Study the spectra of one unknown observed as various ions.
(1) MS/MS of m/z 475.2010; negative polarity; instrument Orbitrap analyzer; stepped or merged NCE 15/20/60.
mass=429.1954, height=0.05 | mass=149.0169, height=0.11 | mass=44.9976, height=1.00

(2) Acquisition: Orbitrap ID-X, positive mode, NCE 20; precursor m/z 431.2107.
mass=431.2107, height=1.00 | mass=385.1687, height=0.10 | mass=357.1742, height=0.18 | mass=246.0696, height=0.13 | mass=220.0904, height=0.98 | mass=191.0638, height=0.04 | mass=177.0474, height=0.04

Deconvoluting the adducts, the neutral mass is 430.2028 from 475.2010 as [M+HCOO]-; 430.2034 from 431.2107 as [M+H]+.
{"formula": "C22H30N4O3S", "fragments": "from the [M+H]+ precursor, 385.1687 C20H25N4O2S+, 357.1742 C19H25N4OS+, 246.0696 C12H12N3OS+, 220.0904 C11H14N3S+, 177.0474 C9H9N2S+", "smiles": "CCOC(=O)C1CCC(CNC(=O)N2CCCn3nc(-c4cccs4)cc3C2)CC1"}
